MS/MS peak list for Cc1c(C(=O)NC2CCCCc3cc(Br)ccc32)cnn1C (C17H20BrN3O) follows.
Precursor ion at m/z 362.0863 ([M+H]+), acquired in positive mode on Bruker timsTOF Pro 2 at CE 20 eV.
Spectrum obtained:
123.056 10
140.082 64
144.094 10
223.012 100
362.087 17
CCS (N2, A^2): 179.8
